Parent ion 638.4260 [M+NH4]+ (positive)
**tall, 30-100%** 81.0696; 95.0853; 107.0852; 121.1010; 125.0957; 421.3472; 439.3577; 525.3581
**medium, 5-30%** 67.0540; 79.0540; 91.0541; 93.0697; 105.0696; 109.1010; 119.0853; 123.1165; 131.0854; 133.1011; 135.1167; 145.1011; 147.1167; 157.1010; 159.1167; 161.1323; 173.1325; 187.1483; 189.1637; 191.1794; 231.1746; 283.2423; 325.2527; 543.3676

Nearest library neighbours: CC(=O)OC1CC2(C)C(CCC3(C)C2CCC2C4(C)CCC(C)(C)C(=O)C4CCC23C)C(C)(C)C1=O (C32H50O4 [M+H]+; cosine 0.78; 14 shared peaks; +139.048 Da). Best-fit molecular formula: C35H56O9. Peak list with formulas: 525.3581 C33H49O5+, 439.3577 C30H47O2+, 421.3472 C30H45O+, 125.0957 C8H13O+, 95.0853 C7H11+. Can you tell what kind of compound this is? Prenol lipids / Triterpenoids. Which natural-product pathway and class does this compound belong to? Terpenoids; Triterpenoids; Dammarane and Protostane triterpenoids. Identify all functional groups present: carboxylic acid, ester, alcohol, steroid-type tetracycle. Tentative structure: C=C(C)C(O)CCC(C)(O)C1(O)CCC2(C)C1C(OC(C)=O)CC1C3(C)CCC(OC(=O)CC(=O)O)C(C)(C)C3CCC12C. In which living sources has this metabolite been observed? Betula pendula. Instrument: Orbitrap ID-X. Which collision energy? merged NCE 15/20/60.
